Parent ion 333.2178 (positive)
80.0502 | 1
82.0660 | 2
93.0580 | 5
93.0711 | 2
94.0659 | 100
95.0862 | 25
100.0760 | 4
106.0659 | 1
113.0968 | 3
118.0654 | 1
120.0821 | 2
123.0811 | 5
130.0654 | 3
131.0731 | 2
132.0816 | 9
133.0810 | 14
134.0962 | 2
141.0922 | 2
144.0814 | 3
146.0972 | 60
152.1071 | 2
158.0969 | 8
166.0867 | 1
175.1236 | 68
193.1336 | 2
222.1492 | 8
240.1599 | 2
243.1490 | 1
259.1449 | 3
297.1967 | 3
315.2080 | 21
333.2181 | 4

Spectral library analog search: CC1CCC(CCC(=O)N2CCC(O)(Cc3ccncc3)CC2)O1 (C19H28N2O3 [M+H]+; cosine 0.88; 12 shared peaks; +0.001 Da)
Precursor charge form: [M+H]+
Candidate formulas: C19H28N2O3 (+1.6 ppm), C17H30F2N2S (+2.2 ppm), C12H25FN8O2 (+6.2 ppm), C19H31ClF2 (+6.9 ppm), C16H32N2O3S (-8.5 ppm); 18 CHNOPSFCl formulas within 10 ppm
Deduce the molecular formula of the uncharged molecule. C19H28N2O3
Inferred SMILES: CC(C)C1OCCC1C(=O)N1CCC(O)(Cc2ccncc2)CC1
Give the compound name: 1-[2-(propan-2-yl)oxolane-3-carbonyl]-4-[(pyridin-4-yl)methyl]piperidin-4-ol
Which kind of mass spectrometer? Bruker timsTOF Pro 2
CE: 40 eV
CCS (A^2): 182.3
